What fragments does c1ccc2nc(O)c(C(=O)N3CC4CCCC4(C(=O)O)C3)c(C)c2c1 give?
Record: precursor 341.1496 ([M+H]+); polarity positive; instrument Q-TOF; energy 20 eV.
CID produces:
138.092 4 C8H12NO+
186.056 100 C11H8NO2+
203.082 4 C11H11N2O2+
204.066 3
215.082 2 C12H11N2O2+
295.145 37 C18H19N2O2+
323.140 36 C19H19N2O3+
341.150 69 C19H21N2O4+
